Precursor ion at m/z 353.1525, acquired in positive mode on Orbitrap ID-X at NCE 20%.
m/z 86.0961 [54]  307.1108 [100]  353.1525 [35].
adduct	[M+H]+
neutral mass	352.1457
formula	C17H24N2O4S
fragments	307.1108 C15H19N2O3S+; 86.0961 C5H12N+
smiles	CCOC(=O)c1c(NC(=O)CN(CC)CC)sc2c1CCCC2=O
name	ethyl 2-{[(diethylamino)acetyl]amino}-7-oxo-4,5,6,7-tetrahydro-1-benzothiophene-3-carboxylate
